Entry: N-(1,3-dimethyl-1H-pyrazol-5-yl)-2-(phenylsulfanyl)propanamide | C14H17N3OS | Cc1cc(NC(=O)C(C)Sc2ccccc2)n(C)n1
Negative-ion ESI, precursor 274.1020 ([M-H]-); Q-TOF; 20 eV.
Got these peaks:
above 30% of base peak	109.0120; 274.1021
5-30%	186.1039; 164.0830; 127.0336
below 5%	110.0726
Ion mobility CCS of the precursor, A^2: 167.7
